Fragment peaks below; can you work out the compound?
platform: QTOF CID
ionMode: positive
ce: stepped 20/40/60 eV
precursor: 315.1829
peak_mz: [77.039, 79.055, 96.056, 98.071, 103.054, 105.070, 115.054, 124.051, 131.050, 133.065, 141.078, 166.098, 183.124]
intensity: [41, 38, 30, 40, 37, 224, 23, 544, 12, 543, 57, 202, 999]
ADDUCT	[M+H]+
FORMULA	C17H22N4O2
SMILES	Cc1cc(NC(=O)NC2CCc3c(O)cccc32)nn1C(C)C
